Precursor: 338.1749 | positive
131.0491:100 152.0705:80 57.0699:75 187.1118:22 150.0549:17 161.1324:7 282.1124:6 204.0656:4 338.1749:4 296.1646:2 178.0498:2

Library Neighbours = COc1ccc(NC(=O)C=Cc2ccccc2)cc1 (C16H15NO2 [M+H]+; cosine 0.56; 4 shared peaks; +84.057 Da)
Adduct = [M+H]+
Neutral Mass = 337.1678
Candidate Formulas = C21H23NO3 (-0.5 ppm), C16H23F4NO2 (+3.4 ppm), C18H24FNO4 (-3.9 ppm); 19 CHNOPSFCl formulas within 5 ppm
Formula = C21H23NO3
Fragments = 152.0705 C8H10NO2+, 131.0491 C9H7O+, 57.0699 C4H9+
Class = Cinnamic acid amides
Name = 3-(4-tert-butylphenyl)-N-(2,3-dihydro-1,4-benzodioxin-6-yl)prop-2-enamide
Smiles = c1c(NC(=O)C=Cc2ccc(C(C)(C)C)cc2)ccc2c1OCCO2
Instrument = Orbitrap ID-X
Collision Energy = NCE 45%
